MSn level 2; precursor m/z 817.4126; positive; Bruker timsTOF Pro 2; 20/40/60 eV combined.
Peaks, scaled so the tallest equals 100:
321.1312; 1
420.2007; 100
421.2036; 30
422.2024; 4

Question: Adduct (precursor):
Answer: [2M+Na]+
Question: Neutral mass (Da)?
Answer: 397.2114
Question: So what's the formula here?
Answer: C21H27N5O3
